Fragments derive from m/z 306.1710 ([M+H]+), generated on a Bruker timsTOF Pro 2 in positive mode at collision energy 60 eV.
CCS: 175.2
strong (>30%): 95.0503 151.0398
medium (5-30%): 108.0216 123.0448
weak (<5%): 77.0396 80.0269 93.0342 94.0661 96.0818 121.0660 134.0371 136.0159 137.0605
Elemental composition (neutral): C17H23NO4
Predicted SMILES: CCCOc1cc(OC)ccc1C(=O)N1CC(O)C2(CC2)C1
